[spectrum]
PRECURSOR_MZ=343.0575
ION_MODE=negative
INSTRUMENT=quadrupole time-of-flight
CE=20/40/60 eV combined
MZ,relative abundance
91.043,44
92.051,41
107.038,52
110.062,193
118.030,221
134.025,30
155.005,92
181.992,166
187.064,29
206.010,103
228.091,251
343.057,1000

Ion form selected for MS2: [M-H]-. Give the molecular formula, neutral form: C14H14F2N2O4S. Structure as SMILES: Cc1noc(C)c1CC(=O)Nc1ccc(S(=O)(=O)C(F)F)cc1.
